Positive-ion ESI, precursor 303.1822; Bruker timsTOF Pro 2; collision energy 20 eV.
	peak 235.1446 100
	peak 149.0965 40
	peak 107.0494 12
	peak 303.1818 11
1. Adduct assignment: [M+H]+
2. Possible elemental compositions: C11H25F3N4S (-0.9 ppm), C16H22N4O2 (+2.1 ppm), C11H23ClN8 (+5.0 ppm), C11H20F2N8 (-9.8 ppm); 16 CHNOPSFCl formulas within 10 ppm
3. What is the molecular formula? C16H22N4O2
4. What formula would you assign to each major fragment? 235.1446 C13H19N2O2+; 149.0965 C10H13O+; 107.0494 C7H7O+
5. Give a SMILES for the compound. CC(C)Oc1ccccc1CNC(=O)NCCn1ccnc1
